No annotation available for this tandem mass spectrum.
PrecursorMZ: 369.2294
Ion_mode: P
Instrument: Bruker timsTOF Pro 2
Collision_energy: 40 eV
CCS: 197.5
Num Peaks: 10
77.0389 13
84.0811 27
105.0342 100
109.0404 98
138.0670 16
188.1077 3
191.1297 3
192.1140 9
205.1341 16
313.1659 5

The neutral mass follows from [M+H]+ as 369.2294 - 1.0073 = 368.2221 Da.
Formula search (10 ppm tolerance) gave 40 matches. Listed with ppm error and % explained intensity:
C14H28N10S +0.6 ppm, 100%
C21H28N4O2 +2.4 ppm, 100%
C16H29ClN8 +4.8 ppm, 100%
C17H24N10 +9.7 ppm, 100%
Fragment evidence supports C21H28N4O2 and C17H24N10 equally; accepted formula C21H28N4O2 at +2.4 ppm with RDBE 10.
MS2 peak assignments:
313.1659 C17H21N4O2+, loss of butene (C4H8)
205.1341 C12H17N2O+, loss of C9H12N2O
192.1140 C10H14N3O+, loss of C11H15NO
138.0670 C6H8N3O+, loss of C15H21NO
109.0404 C5H5N2O+, loss of C16H24N2O
105.0342 C7H5O+, loss of C14H24N4O; benzoyl
84.0811 C5H10N+, loss of C16H19N3O2; tetrahydropyridinium (piperidine type)
77.0389 C6H5+, loss of C15H24N4O2; phenyl
Likely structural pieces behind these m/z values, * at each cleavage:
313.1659 *n1nc(C(=O)N2CCC(NC(=O)c3ccccc3)CC2)cc1C
205.1341 *N1CCC(NC(=O)c2ccccc2)CC1
109.0404 *C(=O)c1cc(C)n(*)n1
105.0342 *C(=O)c1ccccc1
All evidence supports C21H28N4O2 with the connectivity CC(C)(C)n1nc(C(=O)N2CCC(NC(=O)c3ccccc3)CC2)cc1C.
